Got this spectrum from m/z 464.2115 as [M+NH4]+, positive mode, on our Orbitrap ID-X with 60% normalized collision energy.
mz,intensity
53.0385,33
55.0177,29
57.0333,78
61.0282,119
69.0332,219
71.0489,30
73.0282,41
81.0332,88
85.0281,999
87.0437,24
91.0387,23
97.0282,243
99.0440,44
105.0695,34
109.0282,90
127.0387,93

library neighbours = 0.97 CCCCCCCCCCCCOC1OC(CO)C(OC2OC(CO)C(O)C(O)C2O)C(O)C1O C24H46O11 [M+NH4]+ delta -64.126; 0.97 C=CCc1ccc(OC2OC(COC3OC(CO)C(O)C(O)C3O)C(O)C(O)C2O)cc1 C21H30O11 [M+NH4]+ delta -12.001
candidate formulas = C14H31N4O10P (-0.2 ppm), C20H30O11 (-2.5 ppm), C13H30N6O9S (-4.1 ppm); 101 CHNOPSFCl formulas within 5 ppm
formula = C20H30O11
precursor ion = C20H34NO11+
fragments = 127.0387 C6H7O3+, 109.0282 C6H5O2+, 97.0282 C5H5O2+, 85.0281 C4H5O2+, 81.0332 C5H5O+, 69.0332 C4H5O+, 61.0282 C2H5O2+, 57.0333 C3H5O+
class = Organooxygen compounds / Carbohydrates and carbohydrate conjugates
groups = alcohol, glycoside, benzene ring
smiles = C(COC1OC(CO)C(O)C(O)C1OC1OC(CO)C(O)C(O)C1O)c1ccccc1
name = Phenethyl sophoroside
